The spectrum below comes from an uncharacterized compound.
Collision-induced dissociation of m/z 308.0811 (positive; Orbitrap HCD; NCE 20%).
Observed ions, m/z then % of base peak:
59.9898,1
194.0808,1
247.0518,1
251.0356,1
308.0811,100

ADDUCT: [M+H]+
NEUTRAL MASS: 307.0739
FORMULA: C12H13N5O3S
RDBE: 9
SMILES: n1nc(-c2cc(OC)c(OC)c(OC)c2)n2nc(N)sc12
